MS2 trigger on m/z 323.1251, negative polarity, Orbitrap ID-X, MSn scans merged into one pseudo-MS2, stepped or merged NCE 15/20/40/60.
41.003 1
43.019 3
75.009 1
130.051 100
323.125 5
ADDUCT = [M-H]-
NEUTRAL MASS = 324.1321
FORMULA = C15H20N2O6
GROUPS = carboxylic acid; methoxy; urea; benzene ring; morpholine
SMILES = COc1ccc(OCCNC(=O)N2CCOC(C(=O)O)C2)cc1
